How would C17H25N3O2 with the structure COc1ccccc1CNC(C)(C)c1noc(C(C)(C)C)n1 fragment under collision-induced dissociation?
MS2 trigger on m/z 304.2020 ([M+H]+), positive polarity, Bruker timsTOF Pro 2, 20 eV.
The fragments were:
# short (<5%)
93.071 [C7H9+]
# medium (5-30%)
91.056 [C7H7+] 178.124 [C11H16NO+] 304.203 [C17H26N3O2+]
# tall (>30%)
121.066 [C8H9O+]
